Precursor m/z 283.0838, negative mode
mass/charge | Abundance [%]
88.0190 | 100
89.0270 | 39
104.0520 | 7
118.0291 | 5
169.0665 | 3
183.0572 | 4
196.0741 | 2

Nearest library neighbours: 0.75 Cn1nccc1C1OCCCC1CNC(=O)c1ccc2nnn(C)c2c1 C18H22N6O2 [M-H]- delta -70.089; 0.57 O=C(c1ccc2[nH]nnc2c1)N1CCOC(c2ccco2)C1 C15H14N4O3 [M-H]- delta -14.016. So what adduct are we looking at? [M-H]-. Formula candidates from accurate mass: C14H12N4O3 (+0.5 ppm), C10H17FO8 (+1.2 ppm), C12H14F2N4S (+1.2 ppm); 33 CHNOPSFCl formulas within 10 ppm. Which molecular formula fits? C14H12N4O3. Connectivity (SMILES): Cc1ncc(NC(=O)c2cccc3c2oc(=O)n3C)cn1. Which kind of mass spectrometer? Bruker timsTOF Pro 2. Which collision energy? 60 eV. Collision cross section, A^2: 167.6.
